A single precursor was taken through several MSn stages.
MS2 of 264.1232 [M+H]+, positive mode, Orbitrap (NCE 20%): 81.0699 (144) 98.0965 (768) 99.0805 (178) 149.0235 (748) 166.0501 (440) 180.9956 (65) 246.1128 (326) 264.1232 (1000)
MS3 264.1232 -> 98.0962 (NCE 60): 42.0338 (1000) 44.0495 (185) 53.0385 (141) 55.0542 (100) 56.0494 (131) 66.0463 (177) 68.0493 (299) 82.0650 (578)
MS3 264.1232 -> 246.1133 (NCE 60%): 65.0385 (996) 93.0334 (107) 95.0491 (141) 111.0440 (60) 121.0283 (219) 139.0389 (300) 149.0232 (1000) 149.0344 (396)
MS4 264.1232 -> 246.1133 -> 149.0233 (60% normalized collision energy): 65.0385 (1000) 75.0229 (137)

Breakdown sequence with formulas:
C14H18NO4+ -(C8H6O4)-> C6H12N+
C14H18NO4+ -(H2O)-> C14H16NO3+ -(C6H11N)-> C8H5O3+
FORMULA	C14H17NO4
NAME	4-[(2,2-dimethyloxolan-3-yl)carbamoyl]benzoic acid
SMILES	CC1(C)OCCC1NC(=O)c1ccc(C(=O)O)cc1
